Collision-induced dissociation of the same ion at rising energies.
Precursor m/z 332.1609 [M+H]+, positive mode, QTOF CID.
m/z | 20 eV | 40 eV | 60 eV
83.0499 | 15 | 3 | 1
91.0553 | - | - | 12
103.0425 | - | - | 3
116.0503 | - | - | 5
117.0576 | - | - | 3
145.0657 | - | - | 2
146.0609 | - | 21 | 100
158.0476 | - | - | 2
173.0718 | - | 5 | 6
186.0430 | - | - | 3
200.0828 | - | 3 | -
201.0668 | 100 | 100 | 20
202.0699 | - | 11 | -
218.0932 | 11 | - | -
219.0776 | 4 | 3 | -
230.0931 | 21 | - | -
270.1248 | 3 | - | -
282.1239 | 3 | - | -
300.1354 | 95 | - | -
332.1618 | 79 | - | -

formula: C17H21N3O4
smiles: COc1ccc(-c2cc(C(=O)NC3COCCC3OC)[nH]n2)cc1
